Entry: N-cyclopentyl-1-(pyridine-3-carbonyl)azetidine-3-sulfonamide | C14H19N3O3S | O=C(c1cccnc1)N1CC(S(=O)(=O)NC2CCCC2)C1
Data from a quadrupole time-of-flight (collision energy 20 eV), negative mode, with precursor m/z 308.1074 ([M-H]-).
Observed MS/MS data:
64.9703; 34 "HO2S-" / 78.0352; 23 "C5H4N-" / 121.0408; 43 "C6H5N2O-" / 148.0436; 158 "C5H10NO2S-" / 160.0633; 40 "C9H8N2O-" / 244.1460; 999 / 308.1086; 194 "C14H18N3O3S-"
CCS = 174.9
